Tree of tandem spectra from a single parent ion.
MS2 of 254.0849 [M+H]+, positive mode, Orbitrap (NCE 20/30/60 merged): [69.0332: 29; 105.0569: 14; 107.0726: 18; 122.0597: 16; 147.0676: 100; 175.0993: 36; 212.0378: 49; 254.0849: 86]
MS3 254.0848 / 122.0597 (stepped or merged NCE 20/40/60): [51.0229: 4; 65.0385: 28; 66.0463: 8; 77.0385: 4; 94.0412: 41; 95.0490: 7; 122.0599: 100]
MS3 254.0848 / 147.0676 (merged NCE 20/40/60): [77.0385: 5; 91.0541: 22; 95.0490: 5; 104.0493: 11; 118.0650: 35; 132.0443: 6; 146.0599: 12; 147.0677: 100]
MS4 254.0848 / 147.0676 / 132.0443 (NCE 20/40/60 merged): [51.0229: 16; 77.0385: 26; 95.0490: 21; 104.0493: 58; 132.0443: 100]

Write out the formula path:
C12H16NO3S+, minus C3H7O2S gives C9H9NO+, minus CH3 gives C8H6NO+
{"formula": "C12H15NO3S", "smiles": "CS(=O)(=O)c1ccc(N(C)C(=O)C2CC2)cc1"}
